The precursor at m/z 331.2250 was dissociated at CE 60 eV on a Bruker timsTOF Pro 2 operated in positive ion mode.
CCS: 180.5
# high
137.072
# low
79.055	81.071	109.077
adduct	[M+H]+
neutral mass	330.2168
formula	C17H26N6O
precursor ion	C17H27N6O+
fragments	137.072 C7H9N2O+
smiles	c1(C)nn(C)c(C)c1C(=O)N1CCCCC1c1n[nH]c(C(C)C)n1
name	2-[5-(propan-2-yl)-1H-1,2,4-triazol-3-yl]-1-(1,3,5-trimethyl-1H-pyrazole-4-carbonyl)piperidine
